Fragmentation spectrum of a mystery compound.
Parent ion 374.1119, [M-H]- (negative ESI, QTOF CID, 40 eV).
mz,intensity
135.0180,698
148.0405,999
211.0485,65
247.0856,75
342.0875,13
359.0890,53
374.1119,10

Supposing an [M-H]- ion, M works out to 374.1119 + 1.0073 = 375.1192 Da.
Mass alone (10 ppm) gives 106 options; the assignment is C19H16F3N3O2, error -0.8 ppm, RDBE 12.
Key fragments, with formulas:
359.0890 C18H12F3N3O2-, loss of a methyl radical (CH3)
211.0485 C10H6F3N2-, loss of C9H9NO2
148.0405 C8H6NO2-, loss of C11H9F3N2
135.0180 C4H2F3N2-, loss of C15H13NO2
With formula C19H16F3N3O2, the structure that explains the spectrum is COc1ccc(C)cc1NC(=O)c1cccc(-n2ccc(C(F)(F)F)n2)c1.
